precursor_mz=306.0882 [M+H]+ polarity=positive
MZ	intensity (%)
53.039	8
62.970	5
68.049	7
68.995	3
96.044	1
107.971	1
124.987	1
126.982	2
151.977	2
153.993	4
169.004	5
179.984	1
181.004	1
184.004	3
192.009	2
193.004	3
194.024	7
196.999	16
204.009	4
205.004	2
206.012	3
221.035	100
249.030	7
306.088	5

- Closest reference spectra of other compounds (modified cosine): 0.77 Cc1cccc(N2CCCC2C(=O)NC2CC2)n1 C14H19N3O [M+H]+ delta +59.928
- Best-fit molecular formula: C12H14F3N3OS
- Molecular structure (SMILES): O=C(NC1CC1)C1CCCN1c1ncc(C(F)(F)F)s1
- Instrument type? Orbitrap ID-X, MSn scans merged into one pseudo-MS2
- Energy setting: NCE 20/30/40/60 merged
